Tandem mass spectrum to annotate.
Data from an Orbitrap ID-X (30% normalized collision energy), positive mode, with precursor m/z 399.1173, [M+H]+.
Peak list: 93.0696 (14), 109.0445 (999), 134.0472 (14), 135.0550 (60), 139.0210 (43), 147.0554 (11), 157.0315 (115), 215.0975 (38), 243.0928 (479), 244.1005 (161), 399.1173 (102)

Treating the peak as [M+H]+ leaves a neutral of 399.1173 - 1.0073 = 398.1100 Da.
Mass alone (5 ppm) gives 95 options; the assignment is C21H19FN2O3S, error 0.0 ppm, RDBE 13.
Interpreting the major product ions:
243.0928 C14H12FN2O+, loss of C7H8O2S
215.0975 C13H12FN2+, loss of C8H8O3S
157.0315 C7H9O2S+, loss of C14H11FN2O
139.0210 C7H7OS+, loss of C14H13FN2O2
135.0550 C7H7N2O+, loss of C14H13FO2S
109.0445 C7H6F+, loss of C14H14N2O3S; fluorobenzyl
The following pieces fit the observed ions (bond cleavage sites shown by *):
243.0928 *NN=Cc1ccc(OCc2ccccc2F)cc1
157.0315 *S(=O)(=O)c1ccc(C)cc1
135.0550 *NN=Cc1ccc(O*)cc1
109.0445 *Cc1ccccc1F
What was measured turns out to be Cc1ccc(S(=O)(=O)NN=Cc2ccc(OCc3ccccc3F)cc2)cc1, i.e. C21H19FN2O3S.
